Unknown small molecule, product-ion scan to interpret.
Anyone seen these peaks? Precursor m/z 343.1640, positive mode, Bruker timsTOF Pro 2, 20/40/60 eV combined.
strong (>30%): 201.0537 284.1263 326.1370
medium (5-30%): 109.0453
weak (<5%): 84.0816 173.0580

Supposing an [M+H]+ ion, M works out to 343.1640 - 1.0073 = 342.1567 Da.
Mass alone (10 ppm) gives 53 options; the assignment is C17H21F3N2O2, error +3.5 ppm, RDBE 7.
Fragment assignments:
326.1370 C17H19F3NO2+, loss of ammonia (H3N)
284.1263 C15H17F3NO+, loss of C2H5NO
201.0537 C10H8F3O+, loss of C7H14N2O
173.0580 C9H8F3+, loss of C8H14N2O2
Product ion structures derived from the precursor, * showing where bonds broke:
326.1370 *C(=O)CC1CCCCN1C(=O)c1ccc(CCC(F)(F)F)cc1
284.1263 *C1CCCCN1C(=O)c1ccc(CCC(F)(F)F)cc1
201.0537 *C(=O)c1ccc(CCC(F)(F)F)cc1
173.0580 *c1ccc(CCC(F)(F)F)cc1
So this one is 2-{1-[4-(3,3,3-trifluoropropyl)benzoyl]piperidin-2-yl}acetamide, C17H21F3N2O2, with SMILES NC(=O)CC1CCCCN1C(=O)c1ccc(CCC(F)(F)F)cc1.
